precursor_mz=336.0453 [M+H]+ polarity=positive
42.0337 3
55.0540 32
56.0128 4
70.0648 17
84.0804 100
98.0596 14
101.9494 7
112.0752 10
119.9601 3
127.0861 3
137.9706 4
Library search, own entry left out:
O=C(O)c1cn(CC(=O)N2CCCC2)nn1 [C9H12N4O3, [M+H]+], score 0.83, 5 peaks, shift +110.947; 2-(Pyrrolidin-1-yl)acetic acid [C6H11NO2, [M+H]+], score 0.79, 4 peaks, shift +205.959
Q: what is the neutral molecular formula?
C13H14BrN5O
Loss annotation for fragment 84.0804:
C8H5BrN4O
Structure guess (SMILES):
O=C(Cn1nnc(-c2ccc(Br)cc2)n1)N1CCCC1
Which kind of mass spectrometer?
Orbitrap ID-X
Which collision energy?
60% (normalized)
